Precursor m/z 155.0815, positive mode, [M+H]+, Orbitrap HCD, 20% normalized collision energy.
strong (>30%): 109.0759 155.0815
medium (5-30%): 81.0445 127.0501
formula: C7H10N2O2
fragments: 127.0501 C5H7N2O2+, 109.0759 C6H9N2+, 81.0445 C4H5N2+
neutral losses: C2H4 (ethylene) to 127.0501; CH2O2 (formic acid (or H2O + CO)) to 109.0759
smiles: CCn1cc(CC(=O)O)cn1
